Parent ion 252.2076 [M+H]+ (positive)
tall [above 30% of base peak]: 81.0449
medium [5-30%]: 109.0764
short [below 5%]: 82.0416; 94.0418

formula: C14H25N3O
fragments: 109.0764 C6H9N2+; 81.0449 C4H5N2+
name: [(1-ethyl-1H-pyrazol-4-yl)methyl]({[(2R,3R)-2-(propan-2-yl)oxolan-3-yl]methyl})amine
smiles: CCn1cc(CNCC2CCOC2C(C)C)cn1
instrument: Bruker timsTOF Pro 2
collision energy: 60 eV
ccs: 162.6
